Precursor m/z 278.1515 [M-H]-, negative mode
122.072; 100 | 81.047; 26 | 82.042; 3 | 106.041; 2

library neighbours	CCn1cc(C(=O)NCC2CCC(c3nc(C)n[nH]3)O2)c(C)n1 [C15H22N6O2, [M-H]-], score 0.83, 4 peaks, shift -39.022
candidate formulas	C14H21N3O3 (+1.7 ppm), C12H23F2N3S (+2.5 ppm), C9H22ClN7O (+4.8 ppm), C8H22N7O2P (+5.4 ppm); 10 CHNOPSFCl formulas within 10 ppm
formula	C14H21N3O3
precursor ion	C14H20N3O3-
fragments	122.072 C6H8N3-
smiles	Cc1nc(C)cc(NCC(C(=O)O)C2CCOCC2)n1
instrument	Bruker timsTOF Pro 2
collision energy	60 eV
ccs	173.6
